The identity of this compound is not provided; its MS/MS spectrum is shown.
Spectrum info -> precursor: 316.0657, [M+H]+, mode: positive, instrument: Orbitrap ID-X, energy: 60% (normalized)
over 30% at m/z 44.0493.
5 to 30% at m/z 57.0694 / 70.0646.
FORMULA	C12H18BrN3O2
SMILES	Brc1cnn(CC2CN(CC3COCCO3)C2)c1
